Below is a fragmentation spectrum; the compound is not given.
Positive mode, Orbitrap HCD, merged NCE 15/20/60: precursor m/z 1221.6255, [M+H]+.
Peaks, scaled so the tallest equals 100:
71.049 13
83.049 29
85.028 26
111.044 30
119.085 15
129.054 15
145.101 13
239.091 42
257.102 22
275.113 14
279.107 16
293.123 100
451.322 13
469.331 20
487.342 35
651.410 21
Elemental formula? C59H96O26
npclassifier: Terpenoids / Triterpenoids
Structure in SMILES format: CC1OC(OC2C(O)COC(OC3C(C)OC(OC4C(OC(=O)C56CCC(C)(C)CC5C5=CCC7C8(C)CC(O)C(OC9OC(C)C(O)C(O)C9O)C(C)(CO)C8CCC7(C)C5(C)CC6O)OC(C)C(O)C4O)C(O)C3O)C2O)C(O)C(O)C1O
Most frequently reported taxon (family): Asteraceae
